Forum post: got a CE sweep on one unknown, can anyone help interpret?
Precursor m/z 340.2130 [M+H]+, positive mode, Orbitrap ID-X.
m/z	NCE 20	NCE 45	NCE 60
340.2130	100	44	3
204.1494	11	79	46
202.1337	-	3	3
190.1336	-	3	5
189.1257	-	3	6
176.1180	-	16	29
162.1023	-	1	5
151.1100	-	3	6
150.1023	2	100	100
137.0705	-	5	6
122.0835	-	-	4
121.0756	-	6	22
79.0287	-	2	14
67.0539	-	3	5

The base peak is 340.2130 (C19H26N5O+) when the collision energy is low and 150.1023 (C8H12N3+) when it is high.
What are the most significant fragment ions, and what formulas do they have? 204.1494 C12H18N3+; 176.1180 C10H14N3+; 150.1023 C8H12N3+; 121.0756 C7H9N2+; 79.0287 C4H3N2+
Based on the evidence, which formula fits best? C19H25N5O
SMILES: CC(C)c1nccc(N2CCC(COc3ccc(C4CC4)nn3)C2)n1
